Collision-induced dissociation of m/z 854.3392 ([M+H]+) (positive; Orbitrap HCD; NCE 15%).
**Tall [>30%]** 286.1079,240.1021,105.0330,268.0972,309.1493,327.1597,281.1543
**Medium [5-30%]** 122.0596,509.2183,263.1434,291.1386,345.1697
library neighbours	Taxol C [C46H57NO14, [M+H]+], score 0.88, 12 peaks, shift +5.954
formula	C47H51NO14
fragments	286.1079 C16H16NO4+, 268.0972 C16H14NO3+, 240.1021 C15H14NO2+, 122.0596 C7H8NO+, 105.0330 C7H5O+
